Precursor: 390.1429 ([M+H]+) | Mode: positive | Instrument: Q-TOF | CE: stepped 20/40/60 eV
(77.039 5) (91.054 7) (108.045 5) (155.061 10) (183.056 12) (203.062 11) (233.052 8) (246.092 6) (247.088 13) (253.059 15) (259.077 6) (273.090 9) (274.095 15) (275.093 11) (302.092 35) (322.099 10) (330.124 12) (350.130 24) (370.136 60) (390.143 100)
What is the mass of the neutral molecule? 389.1351. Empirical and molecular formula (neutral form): C20H18F3N3O2. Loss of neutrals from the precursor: FH (hydrogen fluoride) to 370.136. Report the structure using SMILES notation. n1cc(C(=O)Nc2ccc(OCC)cc2)c(C(F)(F)F)n1-c1ccccc1C.
